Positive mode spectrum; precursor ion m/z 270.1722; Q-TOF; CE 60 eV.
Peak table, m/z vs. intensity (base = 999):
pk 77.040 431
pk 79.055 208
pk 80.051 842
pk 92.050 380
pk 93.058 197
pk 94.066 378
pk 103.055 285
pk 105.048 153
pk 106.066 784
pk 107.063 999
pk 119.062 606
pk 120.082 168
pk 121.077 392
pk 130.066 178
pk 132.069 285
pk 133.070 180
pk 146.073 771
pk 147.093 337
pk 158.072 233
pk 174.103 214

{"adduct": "[M+H]+", "neutral_mass": "269.1640", "precursor_ion": "C15H20N5+", "fragments": "146.073 C8H8N3+; 119.062 C7H7N2+; 107.063 C6H7N2+; 106.066 C7H8N+; 80.051 C5H6N+", "formula": "C15H19N5", "rdbe": "9", "groups": "aniline nitrogen; pyrazole; pyrimidine", "smiles": "Cc1cc(C)n(C2CN(c3ncnc4c3CCC4)C2)n1"}
